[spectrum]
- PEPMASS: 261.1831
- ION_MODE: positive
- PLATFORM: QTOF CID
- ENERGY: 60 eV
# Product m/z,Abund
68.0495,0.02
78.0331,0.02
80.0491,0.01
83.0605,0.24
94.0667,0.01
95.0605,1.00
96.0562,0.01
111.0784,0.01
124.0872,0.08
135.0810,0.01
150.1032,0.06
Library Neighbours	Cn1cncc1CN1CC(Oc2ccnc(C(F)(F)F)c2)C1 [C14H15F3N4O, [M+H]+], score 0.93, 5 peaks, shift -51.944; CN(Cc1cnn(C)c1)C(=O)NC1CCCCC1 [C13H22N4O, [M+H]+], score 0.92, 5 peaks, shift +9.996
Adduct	[M+H]+
Formula	C13H20N6
Fragments	150.1032 C8H12N3+, 124.0872 C6H10N3+, 95.0605 C5H7N2+, 83.0605 C4H7N2+
Smiles	CCc1nc2n(n1)CC(NCc1cncn1C)CC2
Name	2-ethyl-N-[(1-methyl-1H-imidazol-5-yl)methyl]-5H,6H,7H,8H-[1,2,4]triazolo[1,5-a]pyridin-6-amine
